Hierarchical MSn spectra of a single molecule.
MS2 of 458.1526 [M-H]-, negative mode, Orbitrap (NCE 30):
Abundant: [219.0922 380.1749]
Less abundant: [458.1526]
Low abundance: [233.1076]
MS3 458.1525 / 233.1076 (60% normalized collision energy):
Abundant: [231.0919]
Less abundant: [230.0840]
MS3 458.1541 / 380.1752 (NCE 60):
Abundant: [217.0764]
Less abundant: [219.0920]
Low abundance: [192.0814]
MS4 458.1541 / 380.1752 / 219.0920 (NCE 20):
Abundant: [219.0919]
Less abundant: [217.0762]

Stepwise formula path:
C26H24N3O3S-, minus CH2O2S gives C25H22N3O-, minus C10H11NO gives C15H11N2-
Composition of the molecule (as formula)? C26H25N3O3S. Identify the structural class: Phenylquinolines. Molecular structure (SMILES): CCC(NC(=O)c1c(NS(C)(=O)=O)c(-c2ccccc2)nc2ccccc12)c1ccccc1. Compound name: Pavinetant.
